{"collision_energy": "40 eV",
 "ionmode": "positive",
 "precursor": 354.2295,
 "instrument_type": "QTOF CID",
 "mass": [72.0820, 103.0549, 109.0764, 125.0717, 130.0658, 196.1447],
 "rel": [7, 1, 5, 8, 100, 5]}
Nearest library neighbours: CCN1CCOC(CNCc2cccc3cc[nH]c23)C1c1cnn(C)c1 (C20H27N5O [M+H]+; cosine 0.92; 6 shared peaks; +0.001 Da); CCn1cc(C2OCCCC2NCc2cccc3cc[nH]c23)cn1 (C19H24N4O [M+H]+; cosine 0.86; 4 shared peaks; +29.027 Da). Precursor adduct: [M+H]+. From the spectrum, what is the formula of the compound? C20H27N5O. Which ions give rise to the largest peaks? 130.0658 C9H8N+; 125.0717 C6H9N2O+; 72.0820 C4H10N+. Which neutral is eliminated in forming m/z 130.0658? C11H20N4O. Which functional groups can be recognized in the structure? secondary amine; tertiary amine; benzene ring; indole; morpholine; pyrazole. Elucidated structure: N1(CC)CCOC(CNCc2cccc3[nH]ccc23)C1c1cnn(C)c1. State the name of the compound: {[(2S,3S)-4-ethyl-3-(1-methyl-1H-pyrazol-4-yl)morpholin-2-yl]methyl}[(1H-indol-4-yl)methyl]amine.
